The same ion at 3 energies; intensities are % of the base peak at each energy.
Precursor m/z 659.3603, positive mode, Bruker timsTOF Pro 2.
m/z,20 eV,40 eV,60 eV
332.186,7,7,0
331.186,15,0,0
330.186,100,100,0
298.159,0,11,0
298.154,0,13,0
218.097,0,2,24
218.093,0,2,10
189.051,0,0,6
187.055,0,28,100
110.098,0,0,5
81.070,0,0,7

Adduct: [2M+H]+
Formula: C15H27N3O3S
Smiles: CCn1nc(C)c(S(=O)(=O)N(C)C2CCC(OC)CC2)c1C
